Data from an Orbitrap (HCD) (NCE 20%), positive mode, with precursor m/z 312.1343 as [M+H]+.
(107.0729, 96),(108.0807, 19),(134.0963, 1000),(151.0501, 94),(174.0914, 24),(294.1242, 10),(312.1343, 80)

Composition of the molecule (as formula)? C17H17N3O3. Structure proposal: Cc1cccc(NC2CCN(c3cccc([N+](=O)[O-])c3)C2=O)c1.
